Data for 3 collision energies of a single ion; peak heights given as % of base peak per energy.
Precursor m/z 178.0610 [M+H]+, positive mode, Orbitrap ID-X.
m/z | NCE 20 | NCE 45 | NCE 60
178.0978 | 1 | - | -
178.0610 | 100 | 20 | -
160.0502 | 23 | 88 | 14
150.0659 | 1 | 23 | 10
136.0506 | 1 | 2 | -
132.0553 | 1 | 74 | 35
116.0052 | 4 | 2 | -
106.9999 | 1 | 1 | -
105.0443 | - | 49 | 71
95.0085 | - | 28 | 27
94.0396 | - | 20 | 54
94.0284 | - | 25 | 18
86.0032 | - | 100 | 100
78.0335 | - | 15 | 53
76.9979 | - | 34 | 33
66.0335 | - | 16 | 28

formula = C8H7N3O2
smiles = Cc1c(C(=O)O)cnc2ccnn12
